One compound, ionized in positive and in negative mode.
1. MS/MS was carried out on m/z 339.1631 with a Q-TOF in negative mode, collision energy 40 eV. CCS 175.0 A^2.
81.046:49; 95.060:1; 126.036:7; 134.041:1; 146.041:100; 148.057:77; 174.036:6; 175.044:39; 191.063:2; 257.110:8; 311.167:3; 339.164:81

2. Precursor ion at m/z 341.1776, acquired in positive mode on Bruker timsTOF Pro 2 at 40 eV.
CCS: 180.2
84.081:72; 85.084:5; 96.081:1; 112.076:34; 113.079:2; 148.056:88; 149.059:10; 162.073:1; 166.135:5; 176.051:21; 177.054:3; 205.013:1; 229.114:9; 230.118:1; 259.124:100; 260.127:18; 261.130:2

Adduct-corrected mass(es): 340.1704 from 339.1631 as [M-H]-; 340.1703 from 341.1776 as [M+H]+.
Elemental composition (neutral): C19H21FN4O
Identify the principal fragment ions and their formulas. from the [M-H]- precursor, 257.110 C15H14FN2O-; 174.036 C10H5FNO-; 148.057 C9H7FN-; 146.041 C9H5FN-; 81.046 C4H5N2-
Canonical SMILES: C(=O)(Cc1c[nH]c2cc(F)ccc12)N1CCCC1Cn1cc(C)cn1
